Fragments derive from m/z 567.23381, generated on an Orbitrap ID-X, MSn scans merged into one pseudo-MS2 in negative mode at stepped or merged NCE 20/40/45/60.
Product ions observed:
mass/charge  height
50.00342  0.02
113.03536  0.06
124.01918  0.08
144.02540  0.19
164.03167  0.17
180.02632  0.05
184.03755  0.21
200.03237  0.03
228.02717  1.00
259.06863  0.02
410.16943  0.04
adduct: [M-H]-
candidate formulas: C29H31F3N6O3 (+0.2 ppm), C19H44Cl2FN8O2PS (+0.7 ppm), C20H41F4N6O2PS2 (+0.8 ppm), C19H46ClN6O5PS2 (+2.4 ppm), C18H39F2N6O10P (-4.0 ppm); 249 CHNOPSFCl formulas within 5 ppm
formula: C29H31F3N6O3
fragments: 410.16943 C20H23F3N3O3-; 184.03755 C9H5F3N-; 180.02632 C9H4F2NO-; 164.03167 C9H4F2N-; 113.03536 C4H5N2O2-
class: Benzoic acids and derivatives
smiles: O=C(NCC(=O)N1CCC(NC2CCC(O)(c3ccc(-c4ncccn4)cn3)CC2)C1)c1cccc(C(F)(F)F)c1
